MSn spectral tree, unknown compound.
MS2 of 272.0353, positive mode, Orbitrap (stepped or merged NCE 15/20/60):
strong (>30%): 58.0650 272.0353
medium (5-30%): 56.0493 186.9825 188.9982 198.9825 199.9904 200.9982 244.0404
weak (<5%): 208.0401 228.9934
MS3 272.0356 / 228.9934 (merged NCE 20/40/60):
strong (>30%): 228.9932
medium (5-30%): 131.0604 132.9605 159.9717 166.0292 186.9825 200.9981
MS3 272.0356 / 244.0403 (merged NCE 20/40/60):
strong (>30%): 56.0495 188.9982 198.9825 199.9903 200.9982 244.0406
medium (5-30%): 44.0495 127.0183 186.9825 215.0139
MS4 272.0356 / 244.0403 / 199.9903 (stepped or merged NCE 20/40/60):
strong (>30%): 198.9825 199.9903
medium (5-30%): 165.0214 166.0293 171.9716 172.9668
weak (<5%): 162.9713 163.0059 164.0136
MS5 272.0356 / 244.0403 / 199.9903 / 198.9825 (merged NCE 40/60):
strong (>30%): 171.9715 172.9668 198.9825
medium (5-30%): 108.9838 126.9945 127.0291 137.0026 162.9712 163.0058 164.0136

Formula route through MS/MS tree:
C11H12Cl2N3O+, minus C2H5N gives C9H7Cl2N2O+
C11H12Cl2N3O+, minus CO gives C10H12Cl2N3+, minus C2H6N gives C8H6Cl2N2+, minus H gives C8H5Cl2N2+
Q: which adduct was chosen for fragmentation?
[M+H]+
Which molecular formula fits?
C11H11Cl2N3O
Molecule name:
(Rac)-WAY-161503
Proposed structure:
O=C1Nc2cc(Cl)c(Cl)cc2N2CCNCC12
